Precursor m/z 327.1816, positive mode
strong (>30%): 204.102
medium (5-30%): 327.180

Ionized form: [M+H-H2O]+. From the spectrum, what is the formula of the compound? C18H24N4O3. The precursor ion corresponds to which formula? C18H23N4O2+. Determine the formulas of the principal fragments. 204.102 C12H14NO2+. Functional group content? amide, alcohol, aniline nitrogen, benzene ring, morpholine, pyrazole. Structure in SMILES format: Cc1cc(C(=O)NCC(O)c2ccnn2C)ccc1N1CCOCC1. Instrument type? Orbitrap ID-X. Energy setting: NCE 20%.
